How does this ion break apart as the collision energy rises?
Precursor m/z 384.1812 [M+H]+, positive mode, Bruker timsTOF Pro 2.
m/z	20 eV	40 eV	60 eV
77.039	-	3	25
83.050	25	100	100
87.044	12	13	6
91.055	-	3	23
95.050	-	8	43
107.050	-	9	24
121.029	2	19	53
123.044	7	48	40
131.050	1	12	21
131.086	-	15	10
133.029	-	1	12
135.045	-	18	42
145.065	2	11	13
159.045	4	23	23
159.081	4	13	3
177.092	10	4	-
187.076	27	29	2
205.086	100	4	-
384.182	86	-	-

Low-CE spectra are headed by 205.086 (C12H13O3+); high-CE spectra are headed by 83.050 (C5H7O+).
fragments	205.086 C12H13O3+; 187.076 C12H11O2+; 177.092 C11H13O2+; 159.081 C11H11O+; 159.045 C10H7O2+; 145.065 C10H9O+; 135.045 C8H7O2+; 133.029 C8H5O2+
formula	C22H25NO5
smiles	CN(CC1COc2ccccc2O1)C(=O)c1ccccc1OCC1CCCO1
